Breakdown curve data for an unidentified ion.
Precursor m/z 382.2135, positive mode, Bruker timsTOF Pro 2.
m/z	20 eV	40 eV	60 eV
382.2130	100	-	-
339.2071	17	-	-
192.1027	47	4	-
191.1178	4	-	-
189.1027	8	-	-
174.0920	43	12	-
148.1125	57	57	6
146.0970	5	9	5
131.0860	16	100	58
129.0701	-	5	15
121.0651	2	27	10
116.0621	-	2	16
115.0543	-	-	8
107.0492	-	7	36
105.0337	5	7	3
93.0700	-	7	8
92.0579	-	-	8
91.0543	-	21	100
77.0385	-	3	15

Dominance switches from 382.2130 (C22H28N3O3+) to 91.0543 (C7H7+) across the collision energy range.
1. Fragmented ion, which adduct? [M+H]+
2. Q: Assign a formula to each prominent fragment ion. 192.1027 C11H14NO2+, 174.0920 C11H12NO+, 148.1125 C10H14N+, 131.0860 C10H11+, 129.0701 C10H9+, 121.0651 C8H9O+, 116.0621 C9H8+, 107.0492 C7H7O+
3. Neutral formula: C22H27N3O3
4. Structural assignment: CCNC(=O)COc1cccc(CNC(=O)N2CCC(c3ccccc3)C2)c1
